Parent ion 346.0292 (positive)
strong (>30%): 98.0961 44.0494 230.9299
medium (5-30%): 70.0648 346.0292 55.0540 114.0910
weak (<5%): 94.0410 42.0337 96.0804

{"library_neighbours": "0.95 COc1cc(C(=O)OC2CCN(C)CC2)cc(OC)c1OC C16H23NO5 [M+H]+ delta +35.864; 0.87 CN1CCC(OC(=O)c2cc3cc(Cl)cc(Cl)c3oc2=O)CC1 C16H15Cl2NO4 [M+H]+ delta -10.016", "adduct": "[M+H]+", "neutral_mass": "345.0226", "formula": "C13H16INO2", "fragments": "230.9299 C7H4IO+, 98.0961 C6H12N+, 70.0648 C4H8N+, 55.0540 C4H7+, 44.0494 C2H6N+", "groups": "ester, tertiary amine, benzene ring, piperidine", "smiles": "C1CN(C)CCC1OC(=O)c1ccccc1I", "instrument": "Orbitrap ID-X", "collision_energy": "45% (normalized)"}
